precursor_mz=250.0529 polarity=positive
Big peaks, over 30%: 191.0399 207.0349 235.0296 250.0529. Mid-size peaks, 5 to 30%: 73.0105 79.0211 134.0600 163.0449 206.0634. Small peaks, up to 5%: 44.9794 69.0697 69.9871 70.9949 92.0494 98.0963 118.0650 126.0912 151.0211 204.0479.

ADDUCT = [M+H]+
FORMULA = C12H11NO3S
FRAGMENTS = 235.0296 C11H9NO3S+; 207.0349 C10H9NO2S+; 206.0634 C11H12NOS+; 191.0399 C10H9NOS+; 163.0449 C9H9NS+
SMILES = COc1ccc(-c2nc(C)c(C(=O)O)s2)cc1
INSTRUMENT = Orbitrap ID-X
COLLISION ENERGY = 45% (normalized)
